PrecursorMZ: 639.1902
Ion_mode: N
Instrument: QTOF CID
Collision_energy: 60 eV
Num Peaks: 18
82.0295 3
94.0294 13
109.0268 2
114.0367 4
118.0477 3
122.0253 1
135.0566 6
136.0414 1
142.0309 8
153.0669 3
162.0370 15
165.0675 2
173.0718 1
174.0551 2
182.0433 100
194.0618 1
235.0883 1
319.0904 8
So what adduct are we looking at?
[2M-H]-
Give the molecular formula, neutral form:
C13H15F3N2O4
Main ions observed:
182.0433 C6H7F3NO2-; 162.0370 C6H6F2NO2-; 153.0669 C7H9N2O2-; 142.0309 C6H5FNO2-; 135.0566 C7H7N2O-; 94.0294 C5H4NO-
Structure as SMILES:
Cc1noc(C)c1CC(=O)N1CC(C(=O)O)C(C(F)(F)F)C1
Structure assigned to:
(3S,4S)-1-[2-(3,5-dimethyl-1,2-oxazol-4-yl)acetyl]-4-(trifluoromethyl)pyrrolidine-3-carboxylic acid
